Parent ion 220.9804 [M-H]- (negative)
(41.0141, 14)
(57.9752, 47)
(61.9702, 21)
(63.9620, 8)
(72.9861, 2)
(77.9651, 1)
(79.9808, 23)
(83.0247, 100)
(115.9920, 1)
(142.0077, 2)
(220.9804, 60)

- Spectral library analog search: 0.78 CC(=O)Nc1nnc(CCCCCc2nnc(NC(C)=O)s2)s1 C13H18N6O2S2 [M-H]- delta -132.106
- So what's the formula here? C4H6N4O3S2
- How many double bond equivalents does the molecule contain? 4
- Compound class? Thiadiazoles
- State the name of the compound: acetazolamide
- In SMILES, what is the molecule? CC(=O)Nc1nnc(S(N)(=O)=O)s1
- Instrument: Orbitrap ID-X
- CE: NCE 20/30/60 merged
